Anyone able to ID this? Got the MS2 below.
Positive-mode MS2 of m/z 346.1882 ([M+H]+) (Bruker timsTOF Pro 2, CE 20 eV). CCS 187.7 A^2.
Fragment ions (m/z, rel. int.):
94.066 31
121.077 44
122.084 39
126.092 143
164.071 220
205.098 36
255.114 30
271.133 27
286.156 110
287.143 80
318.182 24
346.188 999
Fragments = 164.071 C9H10NO2+; 122.084 C7H10N2+; 121.077 C7H9N2+
Formula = C17H23N5O3
Smiles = COC1CN(C(=O)c2cc(O)nc(C(C)C)c2)CC1c1cn(C)nn1
Name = 4-[(3S,4S)-3-methoxy-4-(1-methyl-1H-1,2,3-triazol-4-yl)pyrrolidine-1-carbonyl]-6-(propan-2-yl)pyridin-2-ol
